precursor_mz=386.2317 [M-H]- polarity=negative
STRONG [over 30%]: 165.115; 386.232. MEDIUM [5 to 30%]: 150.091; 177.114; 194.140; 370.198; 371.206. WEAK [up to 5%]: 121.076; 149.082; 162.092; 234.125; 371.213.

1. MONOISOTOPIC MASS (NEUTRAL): 387.2383
2. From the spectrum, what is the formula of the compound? C19H29N7O2
3. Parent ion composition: C19H28N7O2-
4. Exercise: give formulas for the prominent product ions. 371.206 C18H25N7O2-; 370.198 C18H24N7O2-; 194.140 C9H16N5-; 177.114 C9H13N4-; 165.115 C8H13N4-; 150.091 C9H12NO-
5. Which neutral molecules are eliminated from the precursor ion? CH3 (a methyl radical) to 371.206
6. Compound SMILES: C1(C)OC(C)Cc2c1nn(C)c2C(=O)N1CCC(c2nc(N(C)C)n[nH]2)CC1
7. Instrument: Bruker timsTOF Pro 2
8. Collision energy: 40 eV
9. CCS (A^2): 206.8
